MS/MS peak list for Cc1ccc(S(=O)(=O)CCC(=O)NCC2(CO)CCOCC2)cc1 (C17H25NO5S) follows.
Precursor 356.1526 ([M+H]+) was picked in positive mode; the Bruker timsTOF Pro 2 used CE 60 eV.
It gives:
peak_mz|Int.|label
139.0215|1.00|C7H7OS+
128.1073|0.05|C7H14NO+
111.0264|0.34|C6H7S+
98.0965|0.07|C6H12N+
91.0545|0.43|C7H7+
81.0701|0.05|C6H9+
77.0392|0.31|C6H5+
67.0552|0.07|C5H7+
CCS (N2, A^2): 187.8
